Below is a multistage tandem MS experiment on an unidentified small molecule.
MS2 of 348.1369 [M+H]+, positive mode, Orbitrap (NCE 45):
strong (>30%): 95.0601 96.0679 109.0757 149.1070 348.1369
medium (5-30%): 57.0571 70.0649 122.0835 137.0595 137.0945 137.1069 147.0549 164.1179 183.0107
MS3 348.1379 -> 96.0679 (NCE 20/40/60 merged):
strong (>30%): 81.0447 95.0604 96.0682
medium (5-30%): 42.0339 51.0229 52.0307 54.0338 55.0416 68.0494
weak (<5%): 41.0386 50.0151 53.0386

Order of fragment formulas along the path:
C17H22N3O3S+ -(C12H14NO3S)-> C5H8N2+
Q: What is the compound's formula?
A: C17H21N3O3S
Q: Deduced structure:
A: CC(=O)c1cccc(S(=O)(=O)N2CCCC(c3ccn(C)n3)C2)c1
